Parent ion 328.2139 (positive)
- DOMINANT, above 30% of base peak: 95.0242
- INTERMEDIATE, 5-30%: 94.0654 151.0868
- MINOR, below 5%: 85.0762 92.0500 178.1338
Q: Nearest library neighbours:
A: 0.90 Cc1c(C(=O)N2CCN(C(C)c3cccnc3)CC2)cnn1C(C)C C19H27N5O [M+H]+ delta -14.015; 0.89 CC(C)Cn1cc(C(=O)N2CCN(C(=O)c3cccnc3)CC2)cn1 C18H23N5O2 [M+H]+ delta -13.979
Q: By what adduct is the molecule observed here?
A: [M+H]+
Q: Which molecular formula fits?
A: C18H25N5O
Q: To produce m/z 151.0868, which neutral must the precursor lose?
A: C10H15N3
Q: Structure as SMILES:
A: CC(C)(C)n1cc(C(=O)N2CCN(Cc3cccnc3)CC2)cn1
Q: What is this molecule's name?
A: 1-(1-tert-butyl-1H-pyrazole-4-carbonyl)-4-[(pyridin-3-yl)methyl]piperazine
Q: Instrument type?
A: Bruker timsTOF Pro 2
Q: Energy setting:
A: 40 eV
Q: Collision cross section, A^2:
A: 190.0
